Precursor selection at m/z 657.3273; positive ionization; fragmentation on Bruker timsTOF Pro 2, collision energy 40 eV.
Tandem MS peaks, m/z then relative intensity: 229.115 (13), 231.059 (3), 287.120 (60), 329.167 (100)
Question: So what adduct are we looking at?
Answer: [2M+H]+
Question: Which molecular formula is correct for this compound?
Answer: C16H22F2N2O3
Question: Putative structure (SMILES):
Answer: C(=O)(COC(C)C)Nc1c(F)cc(C(=O)NCC(C)C)cc1F
Question: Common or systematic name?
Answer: 3,5-difluoro-N-(2-methylpropyl)-4-[2-(propan-2-yloxy)acetamido]benzamide
